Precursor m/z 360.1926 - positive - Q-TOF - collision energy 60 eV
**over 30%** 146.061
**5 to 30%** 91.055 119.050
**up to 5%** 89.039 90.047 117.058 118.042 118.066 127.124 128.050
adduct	[M+H]+
neutral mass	359.1845
precursor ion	C19H26N3O4+
fragments	146.061 C9H8NO+, 127.124 C7H15N2+, 119.050 C8H7O+, 118.066 C8H8N+, 91.055 C7H7+
formula	C19H25N3O4
groups	ester; amide; lactam; methoxy; tertiary amine; benzene ring; piperazine
smiles	COC(=O)C(C)(C)N1CCN(C(=O)CN2Cc3ccccc3C2=O)CC1
